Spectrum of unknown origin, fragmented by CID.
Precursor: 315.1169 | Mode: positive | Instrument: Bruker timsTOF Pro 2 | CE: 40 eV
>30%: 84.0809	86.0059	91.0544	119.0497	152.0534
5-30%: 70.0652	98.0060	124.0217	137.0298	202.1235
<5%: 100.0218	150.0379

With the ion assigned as [M+H]+, the free molecule has mass 315.1169 - 1.0073 = 314.1096.
Of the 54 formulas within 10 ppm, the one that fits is C17H18N2O2S (+2.3 ppm, RDBE 10).
Breaking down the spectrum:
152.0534 C8H10NS+, loss of C9H9NO2
119.0497 C8H7O+, loss of C9H12N2OS
91.0544 C7H7+, loss of C10H12N2O2S; benzyl/tropylium
86.0059 C3H4NS+, loss of C14H15NO2
84.0809 C5H10N+, loss of C12H9NO2S; tetrahydropyridinium (piperidine type)
With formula C17H18N2O2S, the structure that explains the spectrum is O=C(C1Cc2ccccc2O1)N1CCCCC1c1nccs1.
